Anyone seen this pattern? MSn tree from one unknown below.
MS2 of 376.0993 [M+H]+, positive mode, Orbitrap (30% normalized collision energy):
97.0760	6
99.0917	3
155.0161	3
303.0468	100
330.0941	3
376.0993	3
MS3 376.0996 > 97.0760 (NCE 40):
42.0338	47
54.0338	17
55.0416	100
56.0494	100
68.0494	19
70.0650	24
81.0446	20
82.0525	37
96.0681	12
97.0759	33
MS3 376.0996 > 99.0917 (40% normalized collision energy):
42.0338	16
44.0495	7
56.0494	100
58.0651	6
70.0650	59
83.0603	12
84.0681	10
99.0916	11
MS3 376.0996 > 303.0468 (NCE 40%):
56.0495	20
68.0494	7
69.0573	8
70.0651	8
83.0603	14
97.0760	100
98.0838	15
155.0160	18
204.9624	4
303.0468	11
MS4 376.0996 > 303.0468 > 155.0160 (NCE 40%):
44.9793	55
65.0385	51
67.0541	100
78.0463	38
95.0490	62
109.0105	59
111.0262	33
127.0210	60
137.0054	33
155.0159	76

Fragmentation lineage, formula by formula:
C14H22N3O5S2+ -(C9H13NO5S2)-> C5H9N2+
C14H22N3O5S2+ -(C9H11NO5S2)-> C5H11N2+
C14H22N3O5S2+ -(C3H7NO)-> C11H15N2O4S2+
1. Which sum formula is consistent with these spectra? C14H21N3O5S2
2. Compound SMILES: CCNC(=O)CN1CCN(S(=O)(=O)c2cc(C(=O)O)sc2C)CC1
